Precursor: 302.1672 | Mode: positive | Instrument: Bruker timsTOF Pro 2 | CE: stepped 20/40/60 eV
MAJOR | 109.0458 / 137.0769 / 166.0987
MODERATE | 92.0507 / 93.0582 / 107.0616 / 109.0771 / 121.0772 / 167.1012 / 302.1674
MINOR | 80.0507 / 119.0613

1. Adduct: [M+H]+
2. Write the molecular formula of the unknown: C17H20FN3O
3. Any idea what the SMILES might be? CC(C)(NCC(=O)NCc1cccnc1)c1cccc(F)c1
